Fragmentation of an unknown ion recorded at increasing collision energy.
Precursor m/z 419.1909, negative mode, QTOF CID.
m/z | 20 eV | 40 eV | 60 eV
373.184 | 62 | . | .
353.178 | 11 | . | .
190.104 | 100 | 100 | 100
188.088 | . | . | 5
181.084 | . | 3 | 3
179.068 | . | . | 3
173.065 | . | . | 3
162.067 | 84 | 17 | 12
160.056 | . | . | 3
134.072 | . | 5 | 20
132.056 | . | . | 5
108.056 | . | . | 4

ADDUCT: [M+HCOO]-
FRAGMENTS: 373.184 C20H23F2N4O-; 353.178 C20H22FN4O-; 190.104 C12H13FN-; 162.067 C8H8N3O-; 134.072 C7H8N3-
FORMULA: C20H24F2N4O
SMILES: Cc1nnc2n1CC(C(=O)NCC1(c3cccc(F)c3F)CCCC1)CC2
